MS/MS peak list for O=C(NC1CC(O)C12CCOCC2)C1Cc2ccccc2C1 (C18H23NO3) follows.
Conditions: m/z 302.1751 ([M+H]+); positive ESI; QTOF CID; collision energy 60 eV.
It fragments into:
strong (>30%): 91.055 [C7H7+] 115.055 [C9H7+] 117.070 [C9H9+]
medium (5-30%): 77.039 [C6H5+]
weak (<5%): 79.055 [C6H7+]
